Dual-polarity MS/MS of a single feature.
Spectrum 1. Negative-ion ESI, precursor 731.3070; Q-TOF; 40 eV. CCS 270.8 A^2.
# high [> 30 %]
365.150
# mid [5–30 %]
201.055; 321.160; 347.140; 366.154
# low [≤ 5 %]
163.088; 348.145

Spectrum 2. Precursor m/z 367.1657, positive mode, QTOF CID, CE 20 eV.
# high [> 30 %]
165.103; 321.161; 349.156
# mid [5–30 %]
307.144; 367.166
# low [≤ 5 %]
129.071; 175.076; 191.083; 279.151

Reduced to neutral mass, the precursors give 366.1571 from 731.3070 as [2M-H]-, 366.1584 from 367.1657 as [M+H]+.
formula: C21H22N2O4
fragments: from the [2M-H]- precursor, 365.150 C21H21N2O4-, 347.140 C21H19N2O3-, 321.160 C20H21N2O2-, 201.055 C12H9O3-, 163.088 C9H11N2O-
smiles: CC(=O)N(C)c1cccc(NC(=O)CC2(C(=O)O)Cc3ccccc3C2)c1
